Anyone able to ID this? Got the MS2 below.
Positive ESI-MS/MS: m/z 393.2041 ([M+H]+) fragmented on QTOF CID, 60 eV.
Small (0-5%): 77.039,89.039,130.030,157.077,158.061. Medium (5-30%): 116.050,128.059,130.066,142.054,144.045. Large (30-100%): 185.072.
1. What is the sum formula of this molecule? C21H24N6O2
2. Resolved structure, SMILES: c1(-c2nn(C)cc2C(=O)N2CCN(c3nccc(OCC)n3)CC2)ccccc1
